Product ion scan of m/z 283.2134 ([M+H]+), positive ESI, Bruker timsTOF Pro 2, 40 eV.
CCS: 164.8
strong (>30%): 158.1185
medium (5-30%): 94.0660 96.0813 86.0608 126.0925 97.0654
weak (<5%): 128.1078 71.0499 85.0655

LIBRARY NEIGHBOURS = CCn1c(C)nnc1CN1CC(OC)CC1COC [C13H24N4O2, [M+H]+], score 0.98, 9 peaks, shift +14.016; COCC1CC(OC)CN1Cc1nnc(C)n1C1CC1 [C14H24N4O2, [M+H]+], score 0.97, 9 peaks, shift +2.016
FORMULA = C14H26N4O2
FRAGMENTS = 158.1185 C8H16NO2+; 96.0813 C6H10N+; 94.0660 C6H8N+
SMILES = CCCn1c(C)nnc1CN1CC(OC)CC1COC
